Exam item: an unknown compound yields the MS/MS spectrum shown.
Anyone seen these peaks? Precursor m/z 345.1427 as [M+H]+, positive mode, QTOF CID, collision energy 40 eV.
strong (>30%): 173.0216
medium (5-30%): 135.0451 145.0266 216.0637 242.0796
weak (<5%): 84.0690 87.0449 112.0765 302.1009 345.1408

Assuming [M+H]+, what neutral mass results? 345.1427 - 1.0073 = 344.1354 Da.
Of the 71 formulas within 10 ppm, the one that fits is C16H19F3N2O3 (+1.9 ppm, RDBE 7).
Fragment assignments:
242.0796 C12H11F3NO+, loss of C4H9NO2
216.0637 C10H9F3NO+, loss of C6H11NO2
173.0216 C8H4F3O+, loss of C8H16N2O2
145.0266 C7H4F3+, loss of C9H16N2O3
112.0765 C6H10NO+, loss of C10H10F3NO2
87.0449 C4H7O2+, loss of C12H13F3N2O
Correct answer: O=C(O)CCCN1CCN(C(=O)c2ccc(C(F)(F)F)cc2)CC1 with formula C16H19F3N2O3
